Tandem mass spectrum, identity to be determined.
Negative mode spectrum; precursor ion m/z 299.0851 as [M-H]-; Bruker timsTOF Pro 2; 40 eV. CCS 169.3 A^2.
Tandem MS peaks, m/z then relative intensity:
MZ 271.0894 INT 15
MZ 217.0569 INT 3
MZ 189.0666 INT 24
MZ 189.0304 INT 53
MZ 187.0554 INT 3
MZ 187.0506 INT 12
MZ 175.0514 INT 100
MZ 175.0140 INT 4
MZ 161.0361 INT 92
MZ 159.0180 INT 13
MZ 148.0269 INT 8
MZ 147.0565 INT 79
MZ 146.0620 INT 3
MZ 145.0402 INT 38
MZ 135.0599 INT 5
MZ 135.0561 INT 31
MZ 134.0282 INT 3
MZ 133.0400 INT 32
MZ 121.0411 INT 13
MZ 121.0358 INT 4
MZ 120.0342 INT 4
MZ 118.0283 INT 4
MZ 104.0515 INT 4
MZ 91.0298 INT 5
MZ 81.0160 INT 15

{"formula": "C13H14F2N2O4", "smiles": "O=C(CCOCC(F)F)Nc1ccc2c(c1)OCC(=O)N2"}
